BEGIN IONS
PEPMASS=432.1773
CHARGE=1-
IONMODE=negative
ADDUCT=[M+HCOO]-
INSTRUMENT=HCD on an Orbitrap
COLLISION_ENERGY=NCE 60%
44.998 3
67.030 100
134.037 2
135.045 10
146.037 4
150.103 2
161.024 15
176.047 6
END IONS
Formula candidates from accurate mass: C20H25N3O5 (-0.8 ppm), C12H27ClFN7O4 (-1.6 ppm), C11H27F2N9S2 (-2.0 ppm), C13H30FN5O3S2 (+4.4 ppm), C23H24F3NO (-4.9 ppm); 37 CHNOPSFCl formulas within 5 ppm
Formula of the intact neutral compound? C20H25N3O5
Determine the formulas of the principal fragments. 176.047 C8H6N3O2-, 135.045 C8H7O2-, 67.030 C3H3N2-, 44.998 CHO2-
Identify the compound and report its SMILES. COc1cccc(CCC(=O)N2CCC(n3cc(C(=O)O)cn3)CC2)c1OC
